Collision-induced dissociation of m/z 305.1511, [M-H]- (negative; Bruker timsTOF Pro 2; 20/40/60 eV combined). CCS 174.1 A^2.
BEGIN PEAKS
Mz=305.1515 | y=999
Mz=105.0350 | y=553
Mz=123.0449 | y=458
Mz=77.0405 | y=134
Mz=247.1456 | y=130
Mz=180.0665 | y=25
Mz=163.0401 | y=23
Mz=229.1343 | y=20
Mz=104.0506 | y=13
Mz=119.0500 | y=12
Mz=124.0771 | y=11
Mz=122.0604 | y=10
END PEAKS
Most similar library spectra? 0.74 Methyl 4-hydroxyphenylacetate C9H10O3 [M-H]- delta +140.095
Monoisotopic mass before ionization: 306.1580
Predicted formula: C16H22N2O4
Anyone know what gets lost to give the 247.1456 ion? C2H2O2
Identify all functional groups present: amide; lactam; alcohol; benzene ring
Structural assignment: CC1(C)NC(=O)CCC1NC(=O)COc1ccc(CO)cc1
